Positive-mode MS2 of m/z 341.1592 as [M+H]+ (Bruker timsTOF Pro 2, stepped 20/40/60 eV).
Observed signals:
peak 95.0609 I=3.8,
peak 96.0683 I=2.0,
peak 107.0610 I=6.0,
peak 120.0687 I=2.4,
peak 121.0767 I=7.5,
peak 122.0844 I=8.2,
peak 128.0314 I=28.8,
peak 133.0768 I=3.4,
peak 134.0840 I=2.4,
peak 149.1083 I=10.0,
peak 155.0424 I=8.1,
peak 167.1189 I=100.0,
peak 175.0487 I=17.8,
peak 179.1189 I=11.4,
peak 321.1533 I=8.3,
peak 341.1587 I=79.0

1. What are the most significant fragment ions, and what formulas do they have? 179.1189 C10H15N2O+, 175.0487 C7H6F3N2+, 167.1189 C9H15N2O+
2. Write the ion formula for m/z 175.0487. C7H6F3N2+
3. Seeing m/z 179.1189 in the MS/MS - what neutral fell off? C6H5F3N2
4. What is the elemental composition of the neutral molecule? C16H19F3N4O
5. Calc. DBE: 8
6. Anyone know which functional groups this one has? aniline nitrogen; pyridine; imidazole; trifluoromethyl
7. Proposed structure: Cn1ccnc1C1OCCCC1CNc1ncccc1C(F)(F)F
8. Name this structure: N-{[(2R,3S)-2-(1-methyl-1H-imidazol-2-yl)oxan-3-yl]methyl}-3-(trifluoromethyl)pyridin-2-amine
